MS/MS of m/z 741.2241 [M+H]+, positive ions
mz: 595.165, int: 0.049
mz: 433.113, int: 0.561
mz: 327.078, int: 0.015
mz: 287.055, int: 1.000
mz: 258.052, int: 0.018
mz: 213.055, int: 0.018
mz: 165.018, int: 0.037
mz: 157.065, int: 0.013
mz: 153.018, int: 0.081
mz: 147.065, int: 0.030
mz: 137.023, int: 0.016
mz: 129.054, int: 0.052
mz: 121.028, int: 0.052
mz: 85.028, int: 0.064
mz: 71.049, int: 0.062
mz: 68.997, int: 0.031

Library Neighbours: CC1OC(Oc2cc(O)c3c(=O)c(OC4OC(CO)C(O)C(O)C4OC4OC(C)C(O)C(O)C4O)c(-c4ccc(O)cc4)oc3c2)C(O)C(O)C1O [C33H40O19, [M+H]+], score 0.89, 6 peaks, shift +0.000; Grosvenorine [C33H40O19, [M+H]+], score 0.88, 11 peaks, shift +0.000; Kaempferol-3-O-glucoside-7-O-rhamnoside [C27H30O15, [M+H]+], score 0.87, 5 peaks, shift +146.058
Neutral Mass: 740.2164
Formula: C33H40O19
Fragments: 433.113 C21H21O10+; 287.055 C15H11O6+; 153.018 C7H5O4+
Name: Robinin
Smiles: CC1OC(OCC2OC(Oc3c(-c4ccc(O)cc4)oc4cc(OC5OC(C)C(O)C(O)C5O)cc(O)c4c3=O)C(O)C(O)C2O)C(O)C(O)C1O
Reported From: Melilotus officinalis, Phaseolus vulgaris, Oxytropis muricata, Melilotus albus, among others
Instrument: Orbitrap ID-X, MSn scans merged into one pseudo-MS2
Collision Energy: NCE 15/20/40/60 merged
